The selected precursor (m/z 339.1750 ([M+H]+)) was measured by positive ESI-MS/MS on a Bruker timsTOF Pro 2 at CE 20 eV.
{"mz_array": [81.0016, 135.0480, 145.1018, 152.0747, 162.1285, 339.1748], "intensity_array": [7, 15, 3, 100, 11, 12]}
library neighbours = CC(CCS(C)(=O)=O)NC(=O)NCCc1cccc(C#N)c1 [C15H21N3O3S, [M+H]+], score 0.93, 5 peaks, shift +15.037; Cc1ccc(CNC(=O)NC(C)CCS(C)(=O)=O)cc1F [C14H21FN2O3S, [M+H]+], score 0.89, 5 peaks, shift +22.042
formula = C17H26N2O3S
groups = sulfone, urea, benzene ring
smiles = CC(CCS(C)(=O)=O)NC(=O)NCC1(C)Cc2ccccc2C1
